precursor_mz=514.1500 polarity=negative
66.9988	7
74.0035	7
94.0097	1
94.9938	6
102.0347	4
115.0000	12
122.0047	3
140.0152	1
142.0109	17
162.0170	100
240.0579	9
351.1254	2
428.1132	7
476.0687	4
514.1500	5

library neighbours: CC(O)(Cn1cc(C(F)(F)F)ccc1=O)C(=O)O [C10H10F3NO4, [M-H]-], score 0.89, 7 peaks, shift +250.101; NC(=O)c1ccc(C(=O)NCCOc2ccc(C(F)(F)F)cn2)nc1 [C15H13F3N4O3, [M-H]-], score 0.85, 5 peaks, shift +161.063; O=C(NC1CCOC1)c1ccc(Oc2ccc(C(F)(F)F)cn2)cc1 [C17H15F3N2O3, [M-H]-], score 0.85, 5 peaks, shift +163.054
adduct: [M-H]-
neutral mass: 515.1587
candidate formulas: C28H28F3NOS2 (+1.6 ppm), C18H32ClF5N3O2PS (+2.2 ppm), C27H25ClF3N3O2 (-2.8 ppm), C24H29Cl2F2N3O3 (+3.6 ppm); 204 CHNOPSFCl formulas within 5 ppm
formula: C27H25ClF3N3O2
smiles: CC(NC(=O)C(C)(C)Oc1ccc(C(F)(F)F)cn1)C(Cc1ccc(Cl)cc1)c1cccc(C#N)c1
instrument: Orbitrap ID-X, MSn scans merged into one pseudo-MS2
collision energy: NCE 15/20/40/60 merged
